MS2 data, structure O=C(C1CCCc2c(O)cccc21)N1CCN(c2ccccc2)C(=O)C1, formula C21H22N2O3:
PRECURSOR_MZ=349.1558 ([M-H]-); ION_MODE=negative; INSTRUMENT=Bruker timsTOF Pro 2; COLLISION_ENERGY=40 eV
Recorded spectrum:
strong (>30%): 173.061 [C11H9O2-] 175.088 [C10H11N2O-]
medium (5-30%): 92.051 [C6H6N-] 143.050 [C10H7O-] 145.066 [C10H9O-] 229.074 349.156 [C21H21N2O3-]
weak (<5%): 82.029 [C4H4NO-] 118.066 [C8H8N-] 147.081 [C10H11O-] 213.056 [C13H9O3-] 214.064 256.098 [C15H14NO3-]
CCS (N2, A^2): 187.1
